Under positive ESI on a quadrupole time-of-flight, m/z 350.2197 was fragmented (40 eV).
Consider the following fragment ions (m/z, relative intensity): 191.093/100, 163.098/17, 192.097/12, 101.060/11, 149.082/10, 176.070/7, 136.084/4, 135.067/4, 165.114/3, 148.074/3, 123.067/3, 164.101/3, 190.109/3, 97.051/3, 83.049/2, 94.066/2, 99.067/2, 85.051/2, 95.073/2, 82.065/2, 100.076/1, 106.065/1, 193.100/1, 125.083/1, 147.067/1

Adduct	[M+H]+
Formula	C17H27N5O3
Name	propan-2-yl 4-({4,5,7-trimethyl-4H,7H-[1,2,4]triazolo[1,5-a]pyrimidin-6-yl}formamido)pentanoate
Smiles	CC1=C(C(=O)NC(C)CCC(=O)OC(C)C)C(C)n2ncnc2N1C
